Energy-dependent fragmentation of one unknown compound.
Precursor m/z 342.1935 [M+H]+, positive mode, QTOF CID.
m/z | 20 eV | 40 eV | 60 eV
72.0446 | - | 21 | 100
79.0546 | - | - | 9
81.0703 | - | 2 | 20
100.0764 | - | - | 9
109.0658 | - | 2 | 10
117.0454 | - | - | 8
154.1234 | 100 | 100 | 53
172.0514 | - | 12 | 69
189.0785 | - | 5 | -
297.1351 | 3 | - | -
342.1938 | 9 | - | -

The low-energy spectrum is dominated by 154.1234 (C9H16NO+), the high-energy spectrum by 72.0446 (C3H6NO+).
fragments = 172.0514 C9H6N3O+, 154.1234 C9H16NO+, 109.0658 C7H9O+, 81.0703 C6H9+, 72.0446 C3H6NO+
formula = C18H23N5O2
smiles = C1(NC(=O)c2ncn(-c3ccccc3)n2)CCCC(C(=O)N(C)C)C1
